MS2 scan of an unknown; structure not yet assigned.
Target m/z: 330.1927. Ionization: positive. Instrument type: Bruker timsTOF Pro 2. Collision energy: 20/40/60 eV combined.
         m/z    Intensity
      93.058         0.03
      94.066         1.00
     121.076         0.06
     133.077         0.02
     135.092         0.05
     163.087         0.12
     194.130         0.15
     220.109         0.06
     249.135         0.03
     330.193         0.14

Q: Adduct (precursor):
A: [M+H]+
Q: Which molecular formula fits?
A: C17H23N5O2
Q: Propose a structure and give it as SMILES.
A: CN1C(=O)CCC(C(=O)NCc2ccn(C)c2)C1c1nccn1C
